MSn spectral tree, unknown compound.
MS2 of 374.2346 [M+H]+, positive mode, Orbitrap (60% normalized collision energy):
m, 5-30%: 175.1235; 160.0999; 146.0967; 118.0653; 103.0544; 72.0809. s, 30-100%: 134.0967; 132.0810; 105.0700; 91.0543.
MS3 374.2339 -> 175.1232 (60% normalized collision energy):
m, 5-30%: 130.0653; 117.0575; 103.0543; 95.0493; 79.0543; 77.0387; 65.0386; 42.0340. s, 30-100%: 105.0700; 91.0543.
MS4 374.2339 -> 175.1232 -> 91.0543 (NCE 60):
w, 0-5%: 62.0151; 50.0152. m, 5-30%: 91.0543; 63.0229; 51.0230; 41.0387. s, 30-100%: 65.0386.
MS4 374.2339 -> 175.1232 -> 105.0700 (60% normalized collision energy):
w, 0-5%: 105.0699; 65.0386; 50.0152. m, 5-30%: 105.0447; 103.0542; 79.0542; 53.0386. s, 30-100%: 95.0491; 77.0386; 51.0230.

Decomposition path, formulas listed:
C23H28N5+ -(C12H13N3)-> C11H15N2+ -(C4H8N2)-> C7H7+
C23H28N5+ -(C12H13N3)-> C11H15N2+ -(C3H6N2)-> C8H9+
{"formula": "C23H27N5", "name": "SANT-1", "smiles": "Cc1nn(-c2ccccc2)c(C)c1C=NN1CCN(Cc2ccccc2)CC1"}
